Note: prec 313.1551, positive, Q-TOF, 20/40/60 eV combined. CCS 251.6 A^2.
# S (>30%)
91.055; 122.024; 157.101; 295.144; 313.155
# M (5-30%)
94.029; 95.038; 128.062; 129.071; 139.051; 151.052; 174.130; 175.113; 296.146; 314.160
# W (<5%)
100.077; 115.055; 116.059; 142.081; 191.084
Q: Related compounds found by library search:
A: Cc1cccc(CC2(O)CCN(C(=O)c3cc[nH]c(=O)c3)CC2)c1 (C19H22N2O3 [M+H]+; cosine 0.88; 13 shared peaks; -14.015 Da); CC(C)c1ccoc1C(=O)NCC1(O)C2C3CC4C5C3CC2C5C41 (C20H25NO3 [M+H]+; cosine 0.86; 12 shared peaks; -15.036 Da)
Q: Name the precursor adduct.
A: [M+H]+
Q: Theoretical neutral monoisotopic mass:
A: 312.1474
Q: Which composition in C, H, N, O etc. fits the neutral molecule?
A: C18H20N2O3
Q: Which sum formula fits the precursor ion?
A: C18H21N2O3+
Q: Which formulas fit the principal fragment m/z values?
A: 295.144 C18H19N2O2+, 122.024 C6H4NO2+, 91.055 C7H7+
Q: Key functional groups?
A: amide; alcohol; benzene ring; pyridine; pyrrolidine
Q: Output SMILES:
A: [nH]1ccc(C(=O)N2CCCC2(CO)Cc2ccccc2)cc1=O
Q: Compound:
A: 4-[2-benzyl-2-(hydroxymethyl)pyrrolidine-1-carbonyl]-1,2-dihydropyridin-2-one
